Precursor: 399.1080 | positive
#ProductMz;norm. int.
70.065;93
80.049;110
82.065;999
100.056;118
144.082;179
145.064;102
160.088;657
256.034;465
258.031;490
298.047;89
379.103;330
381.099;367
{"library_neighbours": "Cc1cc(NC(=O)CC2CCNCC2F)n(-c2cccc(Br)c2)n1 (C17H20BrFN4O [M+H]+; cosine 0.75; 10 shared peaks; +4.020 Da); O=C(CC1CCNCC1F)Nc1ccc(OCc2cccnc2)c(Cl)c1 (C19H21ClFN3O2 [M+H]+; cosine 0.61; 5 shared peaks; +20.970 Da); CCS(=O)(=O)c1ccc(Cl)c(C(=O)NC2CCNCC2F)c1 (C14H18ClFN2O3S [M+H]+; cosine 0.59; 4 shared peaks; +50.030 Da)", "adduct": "[M+H]+", "formula": "C18H24BrFN2O2", "precursor_ion": "C18H25BrFN2O2+", "fragments": "379.103 C18H24BrN2O2+; 160.088 C11H12O+; 144.082 C7H11FNO+; 100.056 C5H7FN+; 82.065 C5H8N+", "diagnostic_ions": "70.065 = pyrrolinium (proline/pyrrolidine immonium)", "smiles": "C(C(=O)N1CCCC1c1cc(Br)ccc1OC)C1CCNCC1F", "instrument": "Bruker timsTOF Pro 2", "collision_energy": "20/40/60 eV combined", "ccs": "185.6"}
